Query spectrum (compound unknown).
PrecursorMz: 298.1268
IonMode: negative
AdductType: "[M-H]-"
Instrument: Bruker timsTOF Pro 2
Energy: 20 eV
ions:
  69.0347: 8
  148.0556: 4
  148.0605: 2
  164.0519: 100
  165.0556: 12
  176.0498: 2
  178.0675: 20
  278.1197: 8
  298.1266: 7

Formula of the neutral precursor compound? C15H19F2NO3
Deduced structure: O=C(CCc1cc(F)ccc1F)NCC1(O)CCOCC1
